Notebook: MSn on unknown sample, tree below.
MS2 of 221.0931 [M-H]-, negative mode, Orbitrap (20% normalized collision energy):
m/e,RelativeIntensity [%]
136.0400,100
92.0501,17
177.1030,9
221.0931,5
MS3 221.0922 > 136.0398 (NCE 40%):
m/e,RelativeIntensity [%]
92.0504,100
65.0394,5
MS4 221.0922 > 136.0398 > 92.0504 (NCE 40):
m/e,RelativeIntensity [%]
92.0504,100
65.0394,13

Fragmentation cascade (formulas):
C11H13N2O3- -(C4H7NO)-> C7H6NO2- -(CO2)-> C6H6N-
{"formula": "C11H14N2O3", "smiles": "O=C(O)c1cccc(NC(=O)NC(C)C)c1", "name": "3-{[(propan-2-yl)carbamoyl]amino}benzoic acid"}
